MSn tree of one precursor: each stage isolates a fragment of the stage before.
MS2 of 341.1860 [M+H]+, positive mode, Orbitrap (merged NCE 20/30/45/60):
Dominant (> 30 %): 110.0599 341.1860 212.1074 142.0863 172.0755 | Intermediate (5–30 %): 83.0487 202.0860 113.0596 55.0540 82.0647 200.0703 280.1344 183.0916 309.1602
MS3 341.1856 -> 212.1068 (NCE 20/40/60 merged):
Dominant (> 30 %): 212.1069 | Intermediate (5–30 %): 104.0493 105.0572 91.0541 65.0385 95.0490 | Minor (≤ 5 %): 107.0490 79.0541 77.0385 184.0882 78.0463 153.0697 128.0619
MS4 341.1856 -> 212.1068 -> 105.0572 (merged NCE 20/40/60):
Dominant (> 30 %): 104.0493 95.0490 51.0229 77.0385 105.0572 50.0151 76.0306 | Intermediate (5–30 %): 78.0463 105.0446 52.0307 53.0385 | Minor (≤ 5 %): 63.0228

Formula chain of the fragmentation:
C20H25N2O3+ -(C6H11NO2)-> C14H14NO+ -(C7H7O)-> C7H7N+
- Give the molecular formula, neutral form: C20H24N2O3
- Suggested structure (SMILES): COCC1(C(=O)Nc2ccc(Oc3ccc(C)cc3)cc2)CCNC1
